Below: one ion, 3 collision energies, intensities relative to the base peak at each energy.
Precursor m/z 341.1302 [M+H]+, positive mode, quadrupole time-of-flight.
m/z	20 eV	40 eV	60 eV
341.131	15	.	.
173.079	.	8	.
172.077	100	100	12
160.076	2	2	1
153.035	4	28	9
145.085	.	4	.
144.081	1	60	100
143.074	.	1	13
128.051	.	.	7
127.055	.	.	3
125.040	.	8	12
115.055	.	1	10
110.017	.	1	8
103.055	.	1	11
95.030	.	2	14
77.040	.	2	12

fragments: 153.035 C8H6FO2+; 125.040 C7H6FO+; 95.030 C6H4F+
formula: C19H17FN2O3
name: 4-fluoro-3-methoxy-N-[(1-methyl-2-oxo-1,2-dihydroquinolin-3-yl)methyl]benzamide
smiles: COc1cc(C(=O)NCc2cc3ccccc3n(C)c2=O)ccc1F
